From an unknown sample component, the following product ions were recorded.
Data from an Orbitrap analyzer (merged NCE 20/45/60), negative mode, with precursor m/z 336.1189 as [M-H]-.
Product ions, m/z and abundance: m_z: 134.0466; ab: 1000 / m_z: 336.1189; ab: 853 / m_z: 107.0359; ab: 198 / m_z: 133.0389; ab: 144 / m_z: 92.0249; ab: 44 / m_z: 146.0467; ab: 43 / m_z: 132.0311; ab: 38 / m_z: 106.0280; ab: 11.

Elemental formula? C14H14F3N7. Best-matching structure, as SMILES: C1CCc2c(CNc3ncnc4nc[nH]c34)nc(C(F)(F)F)n2C1.
